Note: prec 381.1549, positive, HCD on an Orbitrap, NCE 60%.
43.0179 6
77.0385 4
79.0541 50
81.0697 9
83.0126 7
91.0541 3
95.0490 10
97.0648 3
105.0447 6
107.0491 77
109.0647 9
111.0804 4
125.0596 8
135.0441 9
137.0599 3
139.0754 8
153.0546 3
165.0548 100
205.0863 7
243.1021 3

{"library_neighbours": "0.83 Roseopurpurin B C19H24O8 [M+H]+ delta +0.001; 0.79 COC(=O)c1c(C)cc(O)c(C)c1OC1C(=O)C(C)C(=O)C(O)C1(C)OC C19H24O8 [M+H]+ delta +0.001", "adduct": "[M+H]+", "formula": "C19H24O8", "smiles": "COC(=O)c1c(C)cc(OC2=C(C)C(=O)C(O)C(C)(OC)C2O)c(C)c1O"}
